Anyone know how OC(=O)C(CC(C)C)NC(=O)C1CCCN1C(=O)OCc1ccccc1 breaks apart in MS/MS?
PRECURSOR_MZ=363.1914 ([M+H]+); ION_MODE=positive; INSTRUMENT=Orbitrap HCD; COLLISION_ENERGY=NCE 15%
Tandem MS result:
**30-100%** 91.0542 [C7H7+],319.2020 [C18H27N2O3+],160.1122 [C11H14N+],70.0651 [C4H8N+]
**5-30%** 222.1492,227.1395 [C11H19N2O3+],183.1495 [C10H19N2O+]
**0-5%** 209.1288 [C11H17N2O2+],317.1863 [C18H25N2O3+],255.1342 [C12H19N2O4+],232.0974 [C13H14NO3+],211.1444 [C11H19N2O2+],176.1437
